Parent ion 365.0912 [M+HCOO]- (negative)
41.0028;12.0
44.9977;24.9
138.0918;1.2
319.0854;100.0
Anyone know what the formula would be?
C16H17ClN2O3
Write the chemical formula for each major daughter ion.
319.0854 C16H16ClN2O3-, 41.0028 C2HO-
Candidate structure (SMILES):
CC1(NC(=O)c2cc(-c3cccc(Cl)c3)no2)CCOCC1
Which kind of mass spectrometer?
Orbitrap ID-X
Collision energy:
20% (normalized)
